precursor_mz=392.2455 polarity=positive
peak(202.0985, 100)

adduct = [M+H]+
neutral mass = 391.2372
formula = C23H29N5O
groups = tertiary amine, aniline nitrogen, benzene ring, pyridine, piperazine, pyrazole
name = 1-{[1,3-dimethyl-5-(pyridin-3-yloxy)-1H-pyrazol-4-yl]methyl}-4-(2,5-dimethylphenyl)piperazine
smiles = Cc1ccc(C)c(N2CCN(Cc3c(C)nn(C)c3Oc3cccnc3)CC2)c1
instrument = Bruker timsTOF Pro 2
collision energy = 20 eV
ccs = 198.1
